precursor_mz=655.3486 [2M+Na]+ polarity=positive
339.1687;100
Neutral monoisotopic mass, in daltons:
316.1787
Best-fit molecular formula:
C18H24N2O3
The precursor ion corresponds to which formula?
C36H48N4NaO6+
Instrument:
Bruker timsTOF Pro 2
Which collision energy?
stepped 20/40/60 eV
CCS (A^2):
242.3
